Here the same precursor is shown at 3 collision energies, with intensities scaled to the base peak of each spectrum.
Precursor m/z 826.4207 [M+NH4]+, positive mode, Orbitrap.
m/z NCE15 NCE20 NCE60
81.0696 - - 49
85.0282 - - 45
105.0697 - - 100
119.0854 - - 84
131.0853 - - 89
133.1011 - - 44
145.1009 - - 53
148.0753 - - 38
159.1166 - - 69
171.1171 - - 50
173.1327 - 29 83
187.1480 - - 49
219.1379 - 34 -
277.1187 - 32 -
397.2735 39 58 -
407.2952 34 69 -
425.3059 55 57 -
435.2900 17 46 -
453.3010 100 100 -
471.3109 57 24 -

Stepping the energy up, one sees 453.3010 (C29H41O4+) lose its lead to 105.0697 (C8H9+).
{"fragments": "471.3109 C29H43O5+; 453.3010 C29H41O4+; 435.2900 C29H39O3+; 425.3059 C28H41O3+; 407.2952 C28H39O2+; 397.2735 C26H37O3+; 219.1379 C14H19O2+; 187.1480 C14H19+", "formula": "C41H60O16", "class": "Lipids and lipid-like molecules > Steroids and steroid derivatives > Steroidal glycosides", "smiles": "C(=O)C1(C)C(OC2OC(C(=O)O)C(O)C(O)C2O)C(O)CC2(C)C1CCC1(C)C2CC=C2C3CC(=C)CCC3(C(=O)OC3OC(CO)C(O)C(O)C3O)CCC21C"}
